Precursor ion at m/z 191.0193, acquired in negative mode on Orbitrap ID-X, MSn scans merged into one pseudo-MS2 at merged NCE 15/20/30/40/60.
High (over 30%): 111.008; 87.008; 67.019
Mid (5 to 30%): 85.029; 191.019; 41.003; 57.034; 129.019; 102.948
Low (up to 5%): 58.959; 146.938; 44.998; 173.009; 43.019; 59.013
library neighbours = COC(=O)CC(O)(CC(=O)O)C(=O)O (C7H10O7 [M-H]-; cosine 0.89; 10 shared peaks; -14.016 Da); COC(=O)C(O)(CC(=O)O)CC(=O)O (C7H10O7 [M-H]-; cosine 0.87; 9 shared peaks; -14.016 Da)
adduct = [M-H]-
formula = C6H8O7
precursor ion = C6H7O7-
fragments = 129.019 C5H5O4-, 111.008 C5H3O3-, 87.008 C3H3O3-, 85.029 C4H5O2-, 67.019 C4H3O-, 57.034 C3H5O-, 41.003 C2HO-
class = Tricarboxylic acids and derivatives
np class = Fatty acids > Fatty Acids and Conjugates
groups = carboxylic acid, alcohol
smiles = O=C(O)CC(O)(CC(=O)O)C(=O)O
name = citric acid
reported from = Caenorhabditis elegans, Aronia melanocarpa, Vaccinium macrocarpon, Punica granatum and 16 more
